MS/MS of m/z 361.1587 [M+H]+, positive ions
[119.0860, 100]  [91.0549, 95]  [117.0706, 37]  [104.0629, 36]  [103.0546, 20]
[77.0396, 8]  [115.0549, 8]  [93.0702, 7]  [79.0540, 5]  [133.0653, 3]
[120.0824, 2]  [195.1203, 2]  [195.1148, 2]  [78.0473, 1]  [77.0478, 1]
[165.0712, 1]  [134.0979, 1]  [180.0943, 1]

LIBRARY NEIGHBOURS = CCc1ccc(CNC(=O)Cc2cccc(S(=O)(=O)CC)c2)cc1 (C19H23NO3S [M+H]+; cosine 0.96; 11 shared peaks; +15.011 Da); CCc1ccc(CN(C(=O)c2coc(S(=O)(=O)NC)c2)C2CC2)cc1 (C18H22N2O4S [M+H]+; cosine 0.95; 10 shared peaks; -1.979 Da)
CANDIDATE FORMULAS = C19H24N2O3S (+1.8 ppm), C16H23ClF2N4O (-3.9 ppm), C11H21ClN10O2 (-6.5 ppm), C16H28N2O3S2 (-7.5 ppm); 86 CHNOPSFCl formulas within 10 ppm
FORMULA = C19H24N2O3S
PRECURSOR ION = C19H25N2O3S+
GROUPS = amide; sulfonamide; benzene ring
SMILES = CCc1ccc(CNC(=O)CCc2ccc(S(=O)(=O)NC)cc2)cc1
INSTRUMENT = Bruker timsTOF Pro 2
COLLISION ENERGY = 60 eV
CCS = 184.2
